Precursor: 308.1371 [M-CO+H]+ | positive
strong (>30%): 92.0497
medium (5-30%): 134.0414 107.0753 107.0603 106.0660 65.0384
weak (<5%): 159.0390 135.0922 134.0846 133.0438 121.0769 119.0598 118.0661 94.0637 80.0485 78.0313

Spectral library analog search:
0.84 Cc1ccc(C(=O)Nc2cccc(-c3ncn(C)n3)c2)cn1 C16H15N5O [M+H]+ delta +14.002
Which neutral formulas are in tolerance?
C17H16F3N3O (+0.6 ppm), C14H26ClN3S2 (-2.8 ppm), C13H23FN3O2PS (+4.4 ppm), C13H23Cl2N5O (-9.6 ppm); 60 CHNOPSFCl formulas within 10 ppm
Best-fit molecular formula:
C17H16F3N3O
What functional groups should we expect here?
lactam; tertiary amine; benzene ring; pyridine; piperazine; trifluoromethyl
Proposed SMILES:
O=C1NCCN(Cc2ccccn2)C1c1ccccc1C(F)(F)F
Instrument:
Bruker timsTOF Pro 2
Which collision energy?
60 eV
CCS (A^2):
163.4
